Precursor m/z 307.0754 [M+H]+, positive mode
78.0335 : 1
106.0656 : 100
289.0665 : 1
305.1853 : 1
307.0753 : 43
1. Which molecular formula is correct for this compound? C14H14N2O4S
2. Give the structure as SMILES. c1cccnc1C(C)NS(=O)(=O)c1cccc(C(=O)O)c1
3. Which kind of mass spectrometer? Bruker timsTOF Pro 2
4. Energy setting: 20 eV
5. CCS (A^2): 168.4
